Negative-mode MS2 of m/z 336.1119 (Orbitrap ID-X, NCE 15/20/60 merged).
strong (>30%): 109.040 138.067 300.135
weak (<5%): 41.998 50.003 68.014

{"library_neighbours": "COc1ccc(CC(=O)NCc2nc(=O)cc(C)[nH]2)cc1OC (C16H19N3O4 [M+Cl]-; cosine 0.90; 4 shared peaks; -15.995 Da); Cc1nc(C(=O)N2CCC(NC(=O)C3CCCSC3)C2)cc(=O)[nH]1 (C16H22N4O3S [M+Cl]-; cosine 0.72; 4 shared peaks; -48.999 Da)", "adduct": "[M+Cl]-", "formula": "C16H19N3O3", "fragments": "300.135 C16H18N3O3-; 138.067 C6H8N3O-; 109.040 C5H5N2O-", "neutral_losses": "ClH (hydrogen chloride) to 300.135", "rdbe": "9", "smiles": "n1oc(CC)c(NC(=O)N2CCc3ccc(O)cc3C2)c1C"}
